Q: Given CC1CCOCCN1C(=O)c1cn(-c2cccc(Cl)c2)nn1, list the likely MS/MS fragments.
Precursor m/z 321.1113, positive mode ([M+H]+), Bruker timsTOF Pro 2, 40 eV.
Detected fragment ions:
strong (>30%): 180.022
medium (5-30%): 111.000 114.092 117.058 138.011 140.027 143.074 145.053 150.011 158.085 164.027 178.006 178.042
weak (<5%): 116.050 130.066 162.011
